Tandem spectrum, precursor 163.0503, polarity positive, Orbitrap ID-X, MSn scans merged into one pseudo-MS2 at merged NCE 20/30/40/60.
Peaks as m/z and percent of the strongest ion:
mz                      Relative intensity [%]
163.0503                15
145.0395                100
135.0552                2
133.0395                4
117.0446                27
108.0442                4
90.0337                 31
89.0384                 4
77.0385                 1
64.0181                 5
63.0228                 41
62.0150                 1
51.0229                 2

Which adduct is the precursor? [M+H]+. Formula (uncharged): C8H6N2O2. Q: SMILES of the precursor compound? O=C(O)c1ccc2cccnn12. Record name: pyrrolo[1,2-b]pyridazine-7-carboxylic acid.
